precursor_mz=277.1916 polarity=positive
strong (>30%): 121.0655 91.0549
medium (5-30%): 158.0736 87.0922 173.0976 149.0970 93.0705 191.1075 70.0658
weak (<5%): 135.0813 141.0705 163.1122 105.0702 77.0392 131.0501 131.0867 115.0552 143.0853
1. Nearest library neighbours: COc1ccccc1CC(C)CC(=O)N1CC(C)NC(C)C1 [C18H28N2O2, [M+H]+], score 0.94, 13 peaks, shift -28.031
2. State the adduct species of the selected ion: [M+H]+
3. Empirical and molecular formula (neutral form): C16H24N2O2
4. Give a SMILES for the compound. COc1ccccc1CC(C)CC(=O)N1CCC(N)C1
5. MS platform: Bruker timsTOF Pro 2
6. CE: 40 eV
7. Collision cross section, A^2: 164.8
